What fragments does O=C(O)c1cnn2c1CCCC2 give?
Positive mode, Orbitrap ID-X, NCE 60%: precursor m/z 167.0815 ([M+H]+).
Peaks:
major (> 30 %):
42.0337 69.0444 [C3H5N2+] 81.0444 [C4H5N2+] 94.0648 125.0342 [C5H5N2O2+]
moderate (5–30 %):
54.0336 55.0540 [C4H7+] 67.0539 70.0284 95.0488 97.0393 [C4H5N2O+] 99.0549 [C4H7N2O+] 121.0757 [C7H9N2+]
